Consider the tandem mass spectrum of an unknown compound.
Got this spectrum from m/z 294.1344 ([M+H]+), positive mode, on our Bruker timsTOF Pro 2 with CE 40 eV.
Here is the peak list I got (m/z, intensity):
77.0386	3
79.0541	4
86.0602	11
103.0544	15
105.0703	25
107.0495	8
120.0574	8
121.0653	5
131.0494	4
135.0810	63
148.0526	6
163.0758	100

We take [M+H]+, so the intact neutral weighs 294.1344 - 1.0073 = 293.1271 Da.
Searched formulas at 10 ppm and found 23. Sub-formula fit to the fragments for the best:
C15H19NO5 +2.7 ppm, 100%
C13H16FN5O2 -5.7 ppm, 100%
C14H20N3O2P -7.5 ppm, 100%
C15H20ClN3O -8.1 ppm, 100%
Tied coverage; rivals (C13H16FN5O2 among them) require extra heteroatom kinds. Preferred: C15H19NO5, +2.7 ppm, RDBE 7.
The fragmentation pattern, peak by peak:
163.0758 C10H11O2+, loss of C5H9NO3
135.0810 C9H11O+, loss of C6H9NO4
120.0574 C8H8O+, loss of C7H12NO4
107.0495 C7H7O+, loss of C8H13NO4
105.0703 C8H9+, loss of C7H11NO5
103.0544 C8H7+, loss of C7H13NO5
86.0602 C4H8NO+, loss of C11H12O4
Fragmentation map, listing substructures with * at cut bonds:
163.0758 *C1COc2ccc(OC)cc2C1
135.0810 *c1ccc2c(c1)CC(*)CO2
120.0574 *Cc1cc(OC)ccc1*
107.0495 *c1ccc(OC)cc1*
The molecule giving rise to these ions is COc1ccc2c(c1)CC(C(=O)NCC(C)C(=O)O)CO2 (C15H19NO5).
Closely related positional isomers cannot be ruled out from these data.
